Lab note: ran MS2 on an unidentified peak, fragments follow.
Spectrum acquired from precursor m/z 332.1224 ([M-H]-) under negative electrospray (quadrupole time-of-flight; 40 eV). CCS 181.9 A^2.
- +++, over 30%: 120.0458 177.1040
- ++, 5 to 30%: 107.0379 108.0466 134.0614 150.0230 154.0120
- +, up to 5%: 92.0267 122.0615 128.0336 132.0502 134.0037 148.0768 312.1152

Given [M-H]-, one obtains M = 332.1224 + 1.0073 = 333.1297 Da.
Mass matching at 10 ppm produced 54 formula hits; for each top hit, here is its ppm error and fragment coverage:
C14H18F3N3O3 -1.0 ppm, 100%
C17H17F2N3O2 +2.4 ppm, 100%
C15H22F2NO3P -2.6 ppm, 100%
C12H18ClF2N7 +4.9 ppm, 100%
C10H14F3N9O +7.0 ppm, 100%
Both C17H17F2N3O2 and C14H18F3N3O3 account for the product ions equally. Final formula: C17H17F2N3O2 (+2.4 ppm, RDBE 10).
Here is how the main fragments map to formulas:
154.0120 C7H2F2NO-, loss of C10H14N2O
150.0230 C7H3FN2O-, loss of C10H13FNO
134.0614 C8H8NO-, loss of C9H8F2N2O
134.0037 C7HFNO-, loss of C10H15FN2O
120.0458 C7H6NO-, loss of C10H10F2N2O
107.0379 C6H5NO-, loss of C11H11F2N2O
Give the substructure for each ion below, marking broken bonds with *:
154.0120 *C(=O)Nc1ccc(F)cc1F
107.0379 *N(*)c1cccc(O)c1
The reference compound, c1(F)ccc(NC(=O)N2CCN(c3cccc(O)c3)CC2)c(F)c1, has the formula C17H17F2N3O2.
